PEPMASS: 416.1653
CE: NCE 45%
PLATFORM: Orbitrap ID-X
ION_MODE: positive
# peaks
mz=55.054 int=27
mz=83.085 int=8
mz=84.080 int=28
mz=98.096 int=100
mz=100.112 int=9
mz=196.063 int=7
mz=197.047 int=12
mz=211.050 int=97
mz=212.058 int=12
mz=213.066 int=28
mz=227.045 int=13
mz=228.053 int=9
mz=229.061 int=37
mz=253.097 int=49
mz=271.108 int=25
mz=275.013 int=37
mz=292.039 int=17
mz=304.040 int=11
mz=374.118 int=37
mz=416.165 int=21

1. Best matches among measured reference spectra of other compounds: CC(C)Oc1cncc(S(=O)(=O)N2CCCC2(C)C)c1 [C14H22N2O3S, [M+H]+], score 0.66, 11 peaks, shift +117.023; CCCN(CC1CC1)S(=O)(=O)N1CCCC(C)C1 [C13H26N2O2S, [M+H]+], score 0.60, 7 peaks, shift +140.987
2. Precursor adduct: [M+H]+
3. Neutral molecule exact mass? 415.1566
4. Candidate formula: C21H25N3O4S
5. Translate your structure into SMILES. CCCN1C(=O)c2cc(S(=O)(=O)N3CCCCC3C)ccc2Oc2cccnc21
6. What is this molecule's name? 8-[(2-METHYLPIPERIDINO)SULFONYL]-11-PROPYLPYRIDO[3,2-B][1,4]BENZOXAZEPIN-10(11H)-ONE
